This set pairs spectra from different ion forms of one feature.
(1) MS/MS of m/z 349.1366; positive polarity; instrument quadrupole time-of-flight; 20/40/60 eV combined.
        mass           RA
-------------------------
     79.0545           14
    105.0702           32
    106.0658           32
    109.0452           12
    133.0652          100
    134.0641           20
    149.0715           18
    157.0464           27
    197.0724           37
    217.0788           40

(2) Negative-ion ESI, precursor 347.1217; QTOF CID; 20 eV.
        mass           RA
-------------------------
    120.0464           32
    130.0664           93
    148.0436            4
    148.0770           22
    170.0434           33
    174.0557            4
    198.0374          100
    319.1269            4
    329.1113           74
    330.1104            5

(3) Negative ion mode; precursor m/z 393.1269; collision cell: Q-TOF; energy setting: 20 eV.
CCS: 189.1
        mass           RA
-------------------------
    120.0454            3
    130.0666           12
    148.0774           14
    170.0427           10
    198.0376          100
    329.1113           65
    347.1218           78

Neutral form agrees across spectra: 348.1293 from 349.1366 as [M+H]+; 348.1290 from 347.1217 as [M-H]-; 348.1287 from 393.1269 as [M+HCOO]-.
Formula	C18H18F2N2O3
Fragments	from the [M-H]- precursor, 329.1113 C18H15F2N2O2-, 198.0374 C9H6F2NO2-, 170.0434 C8H6F2NO-, 148.0770 C9H10NO-, 130.0664 C9H8N-
Smiles	O=C(NCc1cccc(OC(F)F)c1)NC1c2ccccc2CC1O
